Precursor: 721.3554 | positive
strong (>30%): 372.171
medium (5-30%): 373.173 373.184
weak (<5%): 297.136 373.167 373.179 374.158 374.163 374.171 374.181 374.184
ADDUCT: [2M+Na]+
FORMULA: C18H27N3O2S
INSTRUMENT: Bruker timsTOF Pro 2
COLLISION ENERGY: stepped 20/40/60 eV
